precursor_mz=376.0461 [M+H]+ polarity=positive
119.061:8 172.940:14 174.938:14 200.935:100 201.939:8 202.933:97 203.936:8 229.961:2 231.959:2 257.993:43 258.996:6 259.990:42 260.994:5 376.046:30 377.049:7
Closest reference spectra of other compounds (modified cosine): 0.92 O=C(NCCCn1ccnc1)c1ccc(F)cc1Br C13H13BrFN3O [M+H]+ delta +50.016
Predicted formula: C17H15BrFN3O
Inferred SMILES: n1cn(CCCNC(=O)c2cc(F)ccc2Br)c2ccccc12
MS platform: Bruker timsTOF Pro 2
Collision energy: stepped 20/40/60 eV
CCS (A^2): 177.3
